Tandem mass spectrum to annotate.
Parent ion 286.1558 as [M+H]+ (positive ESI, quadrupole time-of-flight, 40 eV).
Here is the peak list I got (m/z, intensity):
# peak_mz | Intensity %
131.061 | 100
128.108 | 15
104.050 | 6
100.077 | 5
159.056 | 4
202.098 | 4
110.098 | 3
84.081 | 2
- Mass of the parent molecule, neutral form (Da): 285.1477
- Assign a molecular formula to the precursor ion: C16H20N3O2+
- Formula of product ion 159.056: C9H7N2O+
- MolecularFormula: C16H19N3O2
- Calc. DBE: 9
- Propose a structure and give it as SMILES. O=C(Cc1n[nH]c2ccccc12)N1CCOC2(CCC2)C1
- Name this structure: 2-(1H-indazol-3-yl)-1-{5-oxa-8-azaspiro[3.5]nonan-8-yl}ethan-1-one
